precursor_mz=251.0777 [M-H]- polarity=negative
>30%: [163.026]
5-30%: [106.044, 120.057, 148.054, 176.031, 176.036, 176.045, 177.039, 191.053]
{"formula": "C10H12N4O4", "smiles": "COC(=O)CCc1nc2c([nH]1)c(=O)[nH]c(=O)n2C", "instrument": "Bruker timsTOF Pro 2", "collision_energy": "60 eV", "ccs": "157.1"}
